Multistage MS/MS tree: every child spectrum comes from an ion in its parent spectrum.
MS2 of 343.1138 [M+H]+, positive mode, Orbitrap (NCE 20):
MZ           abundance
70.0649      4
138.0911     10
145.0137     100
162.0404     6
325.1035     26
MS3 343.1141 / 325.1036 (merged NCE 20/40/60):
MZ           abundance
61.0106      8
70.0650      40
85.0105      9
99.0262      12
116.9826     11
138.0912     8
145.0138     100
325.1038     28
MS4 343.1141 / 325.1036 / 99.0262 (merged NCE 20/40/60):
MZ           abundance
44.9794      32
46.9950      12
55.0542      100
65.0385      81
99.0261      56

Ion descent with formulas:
C15H23N2O3S2+, minus H2O gives C15H21N2O2S2+, minus C10H14N2O2S gives C5H7S+
formula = C15H22N2O3S2
smiles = CCOc1ccccc1NC(=O)NCC1(O)CSCCSC1
